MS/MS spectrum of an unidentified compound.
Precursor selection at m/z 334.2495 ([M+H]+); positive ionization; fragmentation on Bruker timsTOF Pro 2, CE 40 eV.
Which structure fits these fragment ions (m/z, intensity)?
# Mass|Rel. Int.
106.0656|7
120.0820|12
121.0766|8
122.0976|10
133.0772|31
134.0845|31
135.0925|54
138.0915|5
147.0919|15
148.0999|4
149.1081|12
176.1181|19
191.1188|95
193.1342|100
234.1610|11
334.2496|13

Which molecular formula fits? C19H31N3O2. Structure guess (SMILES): CCOC1CC(NCc2ccc(N3CCOC(C)C3)nc2)C1(C)C.
